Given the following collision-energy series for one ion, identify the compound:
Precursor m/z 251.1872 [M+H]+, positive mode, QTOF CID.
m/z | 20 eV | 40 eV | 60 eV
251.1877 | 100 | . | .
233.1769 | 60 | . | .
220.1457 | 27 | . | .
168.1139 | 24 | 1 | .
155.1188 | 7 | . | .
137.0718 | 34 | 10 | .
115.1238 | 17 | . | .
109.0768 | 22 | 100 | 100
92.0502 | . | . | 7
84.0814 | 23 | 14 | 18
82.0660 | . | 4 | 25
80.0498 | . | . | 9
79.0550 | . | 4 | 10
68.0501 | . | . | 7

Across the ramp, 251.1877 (C13H23N4O+) is the base peak at the low end and 109.0768 (C6H9N2+) at the high end.
Peak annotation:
233.1769 C13H21N4+, 220.1457 C12H18N3O+, 168.1139 C8H14N3O+, 137.0718 C7H9N2O+, 115.1238 C6H15N2+, 109.0768 C6H9N2+, 84.0814 C5H10N+, 82.0660 C5H8N+
Which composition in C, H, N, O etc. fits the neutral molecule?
C13H22N4O
Compound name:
2-(3,5-dimethyl-1H-pyrazol-1-yl)-1-[3-(methylamino)piperidin-1-yl]ethan-1-one
Structure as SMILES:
CNC1CCCN(C(=O)Cn2nc(C)cc2C)C1
